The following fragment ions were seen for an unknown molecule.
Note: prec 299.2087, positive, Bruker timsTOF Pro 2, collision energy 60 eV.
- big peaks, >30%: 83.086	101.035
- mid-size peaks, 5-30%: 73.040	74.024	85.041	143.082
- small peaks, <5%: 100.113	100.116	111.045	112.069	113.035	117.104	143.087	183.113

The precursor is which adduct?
[M+H]+
Deduce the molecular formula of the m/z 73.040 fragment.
C2H5N2O+
Assigned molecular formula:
C14H26N4O3
Which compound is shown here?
2-({[(cyclohexylcarbamoyl)methyl]carbamoyl}amino)-N-(propan-2-yl)acetamide
Structural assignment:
CC(C)NC(=O)CNC(=O)NCC(=O)NC1CCCCC1
